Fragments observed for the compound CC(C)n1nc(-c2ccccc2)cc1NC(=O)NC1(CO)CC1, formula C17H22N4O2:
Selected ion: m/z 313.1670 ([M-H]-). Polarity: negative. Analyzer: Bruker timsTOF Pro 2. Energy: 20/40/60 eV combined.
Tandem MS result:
LOW ABUNDANCE (below 5%):
313.171
LESS ABUNDANT (5-30%):
112.040 200.120
ABUNDANT (above 30% of base peak):
158.072
Collision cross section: 195.8
